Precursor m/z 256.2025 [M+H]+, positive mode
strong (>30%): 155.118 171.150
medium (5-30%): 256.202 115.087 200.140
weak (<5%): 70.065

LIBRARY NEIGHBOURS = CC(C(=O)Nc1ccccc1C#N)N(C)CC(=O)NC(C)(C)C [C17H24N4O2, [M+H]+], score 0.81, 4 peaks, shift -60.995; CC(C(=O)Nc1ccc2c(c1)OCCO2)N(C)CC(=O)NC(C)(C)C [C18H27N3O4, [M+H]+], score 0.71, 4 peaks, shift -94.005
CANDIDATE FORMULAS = C13H25N3O2 (+2.1 ppm)
FORMULA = C13H25N3O2
SMILES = CCN(CC(=O)NC1CC1)CC(=O)NC(C)(C)C
INSTRUMENT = Bruker timsTOF Pro 2
COLLISION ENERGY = 20 eV
CCS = 167.4
